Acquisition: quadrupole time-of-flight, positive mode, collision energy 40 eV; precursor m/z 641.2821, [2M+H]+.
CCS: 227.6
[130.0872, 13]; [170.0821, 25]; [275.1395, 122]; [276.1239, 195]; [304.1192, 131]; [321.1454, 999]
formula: C16H20N2O5
precursor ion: C32H41N4O10+
smiles: CC1(C(=O)O)CCN(C(=O)COc2ccc(CC(N)=O)cc2)C1
